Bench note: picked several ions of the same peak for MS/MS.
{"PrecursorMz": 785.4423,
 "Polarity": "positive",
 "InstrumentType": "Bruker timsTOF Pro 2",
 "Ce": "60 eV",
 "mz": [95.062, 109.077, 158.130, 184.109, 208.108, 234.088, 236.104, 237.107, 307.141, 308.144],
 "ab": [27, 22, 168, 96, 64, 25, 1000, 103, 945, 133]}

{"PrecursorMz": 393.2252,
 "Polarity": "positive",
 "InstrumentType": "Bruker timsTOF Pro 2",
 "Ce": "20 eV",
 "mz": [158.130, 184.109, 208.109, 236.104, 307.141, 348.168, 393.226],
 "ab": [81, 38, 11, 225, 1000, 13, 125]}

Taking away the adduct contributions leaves 392.2175 from 785.4423 as [2M+H]+, 392.2179 from 393.2252 as [M+H]+.
Formula	C18H28N6O4
Fragments	from the [2M+H]+ precursor, 236.104 C11H14N3O3+, 208.108 C10H14N3O2+, 184.109 C8H14N3O2+, 158.130 C7H16N3O+
Smiles	CCN1C(=O)COC(C(=O)N(C)CC(=O)N2CCNCC2)C1c1cnn(C)c1
